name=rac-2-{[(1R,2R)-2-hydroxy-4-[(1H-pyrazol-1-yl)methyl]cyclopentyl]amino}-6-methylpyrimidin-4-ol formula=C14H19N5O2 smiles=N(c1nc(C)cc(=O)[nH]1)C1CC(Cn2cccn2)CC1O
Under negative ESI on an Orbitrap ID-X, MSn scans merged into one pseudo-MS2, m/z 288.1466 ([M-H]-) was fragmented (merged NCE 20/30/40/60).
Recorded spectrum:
41.9983:37 67.0298:20 81.0457:24 124.0514:31 202.0984:10 220.1090:18 270.1360:26 288.1467:100
